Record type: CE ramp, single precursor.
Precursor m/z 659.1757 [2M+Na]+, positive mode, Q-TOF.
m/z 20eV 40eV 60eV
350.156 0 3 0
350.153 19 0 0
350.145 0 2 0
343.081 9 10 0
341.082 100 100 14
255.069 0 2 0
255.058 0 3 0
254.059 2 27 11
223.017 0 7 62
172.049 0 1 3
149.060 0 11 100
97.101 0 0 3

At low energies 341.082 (C17H18NaO4S+) dominates the spectrum; 149.060 (C9H9O2+) does so at high energies.
1. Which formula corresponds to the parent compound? C17H18O4S
2. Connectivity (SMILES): Cc1ccccc1CS(=O)(=O)Cc1cccc2c1OCCO2
